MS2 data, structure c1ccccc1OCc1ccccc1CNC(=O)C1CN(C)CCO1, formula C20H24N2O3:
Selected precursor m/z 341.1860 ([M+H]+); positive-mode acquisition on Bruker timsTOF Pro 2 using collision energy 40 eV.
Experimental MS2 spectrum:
strong (>30%): 100.0760
medium (5-30%): 70.0654 93.0701 105.0702 120.0814 129.0707 141.0706 179.0862
Ion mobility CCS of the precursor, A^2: 179.1
